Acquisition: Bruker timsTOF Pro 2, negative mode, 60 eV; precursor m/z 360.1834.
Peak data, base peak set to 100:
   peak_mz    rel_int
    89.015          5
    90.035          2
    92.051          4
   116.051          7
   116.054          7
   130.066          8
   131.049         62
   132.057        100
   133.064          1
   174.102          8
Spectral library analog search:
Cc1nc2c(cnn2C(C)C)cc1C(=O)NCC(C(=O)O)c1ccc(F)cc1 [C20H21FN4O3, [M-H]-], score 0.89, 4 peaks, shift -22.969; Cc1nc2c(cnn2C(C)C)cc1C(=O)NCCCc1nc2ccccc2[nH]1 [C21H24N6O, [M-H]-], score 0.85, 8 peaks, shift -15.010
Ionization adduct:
[M-H]-
What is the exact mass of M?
361.1903
Formulas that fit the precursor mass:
C21H23N5O (+1.2 ppm), C16H29FN3O3P (-6.6 ppm), C15H28ClN5O3 (+7.2 ppm), C14H28N5O4P (+7.7 ppm), C12H26F3N5O4 (-8.3 ppm); 43 CHNOPSFCl formulas within 10 ppm
From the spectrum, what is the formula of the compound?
C21H23N5O
Fragmentation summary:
132.057 C7H6N3-, 130.066 C9H8N-, 116.051 C8H6N-
List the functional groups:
amide, benzene ring, pyridine, indole, pyrazole
SMILES:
Cc1nc2c(cnn2C(C)C)cc1C(=O)NCCc1c[nH]c2ccccc12
